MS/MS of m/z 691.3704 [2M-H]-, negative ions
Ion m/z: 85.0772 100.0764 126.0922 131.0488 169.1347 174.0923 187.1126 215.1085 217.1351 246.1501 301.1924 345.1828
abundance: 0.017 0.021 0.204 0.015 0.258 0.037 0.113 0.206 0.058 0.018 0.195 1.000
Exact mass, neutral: 346.1893
Based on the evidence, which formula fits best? C19H26N2O4
Which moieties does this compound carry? carboxylic acid, amide, benzene ring, piperazine
Molecular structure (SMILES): CC(C)(C)C(=O)N1CCN(C(=O)CCc2ccc(C(=O)O)cc2)CC1
Which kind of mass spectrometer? Bruker timsTOF Pro 2
Energy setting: 60 eV
CCS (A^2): 261.9
